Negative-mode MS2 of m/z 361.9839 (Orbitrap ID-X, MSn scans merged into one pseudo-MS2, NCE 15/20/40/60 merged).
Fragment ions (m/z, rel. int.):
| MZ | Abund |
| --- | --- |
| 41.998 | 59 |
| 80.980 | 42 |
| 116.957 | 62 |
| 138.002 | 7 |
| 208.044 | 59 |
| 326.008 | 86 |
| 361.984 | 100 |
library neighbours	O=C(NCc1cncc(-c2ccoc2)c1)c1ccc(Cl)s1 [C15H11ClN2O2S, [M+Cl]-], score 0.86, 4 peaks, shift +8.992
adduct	[M+Cl]-
formula	C14H14ClNO2S2
smiles	c1(C(=O)NCC2(O)CCCc3sccc32)ccc(Cl)s1
